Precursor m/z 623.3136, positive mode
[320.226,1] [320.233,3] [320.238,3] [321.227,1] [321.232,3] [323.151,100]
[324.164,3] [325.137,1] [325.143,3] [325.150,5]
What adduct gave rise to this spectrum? [2M+Na]+
Formula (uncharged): C13H24N4O2S
Instrument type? Bruker timsTOF Pro 2
Energy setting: 20 eV
CCS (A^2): 246.1
